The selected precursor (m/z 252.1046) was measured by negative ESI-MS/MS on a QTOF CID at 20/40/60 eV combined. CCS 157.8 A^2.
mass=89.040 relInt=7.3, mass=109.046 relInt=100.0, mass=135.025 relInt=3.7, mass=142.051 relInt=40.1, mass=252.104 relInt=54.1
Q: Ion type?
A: [M-H]-
Q: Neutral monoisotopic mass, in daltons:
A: 253.1114
Q: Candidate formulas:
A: C6H16FN7OS (-0.9 ppm), C13H16FNO3 (+1.8 ppm), C8H17ClFN5O (+5.2 ppm), C11H13F2N5 (-8.0 ppm); 16 CHNOPSFCl formulas within 10 ppm
Q: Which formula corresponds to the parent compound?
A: C13H16FNO3
Q: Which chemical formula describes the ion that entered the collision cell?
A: C13H15FNO3-
Q: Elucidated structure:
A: O=C(Cc1cccc(F)c1)NC1(CO)CCOC1
